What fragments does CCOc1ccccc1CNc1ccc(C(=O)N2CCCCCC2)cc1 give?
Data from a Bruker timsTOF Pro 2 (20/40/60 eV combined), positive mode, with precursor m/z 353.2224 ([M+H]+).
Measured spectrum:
77.039:0.038 <C6H5+>|79.054:0.041 <C6H7+>|83.086:0.027 <C6H11+>|91.054:0.620 <C7H7+>|98.097:0.044 <C6H12N+>|105.070:0.031 <C8H9+>|107.050:0.122 <C7H7O+>|107.086:0.152 <C8H11+>|115.055:0.034 <C9H7+>|117.070:0.048 <C9H9+>|126.092:0.087 <C7H12NO+>|135.081:1.000 <C9H11O+>|197.083:0.025 <C13H11NO+>|254.118:0.521 <C16H16NO2+>|353.223:0.853 <C22H29N2O2+>
Ion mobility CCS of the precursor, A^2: 195.7
